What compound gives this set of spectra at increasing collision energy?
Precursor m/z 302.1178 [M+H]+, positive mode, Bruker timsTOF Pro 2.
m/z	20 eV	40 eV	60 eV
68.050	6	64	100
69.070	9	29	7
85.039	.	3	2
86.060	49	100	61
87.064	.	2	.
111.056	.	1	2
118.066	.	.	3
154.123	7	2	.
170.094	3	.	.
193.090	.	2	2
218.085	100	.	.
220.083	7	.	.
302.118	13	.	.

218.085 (C9H16NO3S+) dominates at low energy and 68.050 (C4H6N+) at high energy.
- Which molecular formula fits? C12H19N3O4S
- Report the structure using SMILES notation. Cc1noc(C2CC(O)CN2S(=O)(=O)CC2CCC2)n1
